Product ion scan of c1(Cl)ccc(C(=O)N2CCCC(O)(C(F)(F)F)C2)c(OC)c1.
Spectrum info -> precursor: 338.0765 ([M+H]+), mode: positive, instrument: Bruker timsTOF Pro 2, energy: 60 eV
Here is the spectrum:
77.0384 : 22.5 "C6H5+", 110.9999 : 75.7 "C6H4Cl+", 125.9870 : 100.0 "C6H3ClO+", 153.9820 : 19.6 "C7H3ClO2+", 169.0054 : 83.9 "C8H6ClO2+"
Collision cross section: 168.0
